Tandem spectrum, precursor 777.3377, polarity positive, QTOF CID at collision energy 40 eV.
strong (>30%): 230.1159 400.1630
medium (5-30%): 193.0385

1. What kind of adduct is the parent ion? [2M+Na]+
2. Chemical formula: C22H23N3O3
3. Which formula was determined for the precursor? C44H46N6NaO6+
4. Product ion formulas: 400.1630 C22H23N3NaO3+, 230.1159 C12H17NNaO2+, 193.0385 C12H5N2O+
5. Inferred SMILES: COc1ccc(C2CCCN2C(=O)Nc2cccc3cccnc23)cc1OC
